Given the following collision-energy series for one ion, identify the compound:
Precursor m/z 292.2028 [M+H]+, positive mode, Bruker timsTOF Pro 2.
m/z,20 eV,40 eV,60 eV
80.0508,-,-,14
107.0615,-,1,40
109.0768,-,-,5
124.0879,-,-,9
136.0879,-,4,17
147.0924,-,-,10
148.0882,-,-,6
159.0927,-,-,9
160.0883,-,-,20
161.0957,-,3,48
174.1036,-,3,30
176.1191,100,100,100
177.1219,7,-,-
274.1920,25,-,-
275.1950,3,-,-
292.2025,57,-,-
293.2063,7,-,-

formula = C16H25N3O2
smiles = Cc1cnc(N2CCCC2C2COCCC2(C)O)nc1C
